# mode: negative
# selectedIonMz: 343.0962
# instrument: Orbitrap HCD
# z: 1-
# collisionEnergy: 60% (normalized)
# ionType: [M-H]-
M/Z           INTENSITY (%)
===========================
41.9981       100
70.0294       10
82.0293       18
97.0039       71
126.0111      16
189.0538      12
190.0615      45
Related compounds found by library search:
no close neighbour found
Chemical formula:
C17H17ClN4O2
Groups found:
amide; urea; benzene ring; pyridine; aryl chloride
Can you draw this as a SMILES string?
O=C(CN1CCN(c2cccc(Cl)c2)C1=O)NCc1cccnc1
